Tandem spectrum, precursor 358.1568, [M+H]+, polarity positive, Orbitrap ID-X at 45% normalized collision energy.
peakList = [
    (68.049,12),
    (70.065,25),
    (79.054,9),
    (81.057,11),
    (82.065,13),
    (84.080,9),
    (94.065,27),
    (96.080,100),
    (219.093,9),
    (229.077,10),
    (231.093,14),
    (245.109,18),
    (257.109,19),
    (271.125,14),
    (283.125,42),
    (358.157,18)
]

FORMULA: C19H20FN3O3
SMILES: CN1CC2CC1CN2c1cc2c(cc1F)c(=O)c(C(=O)O)cn2C1CC1
NAME: Danofloxacin
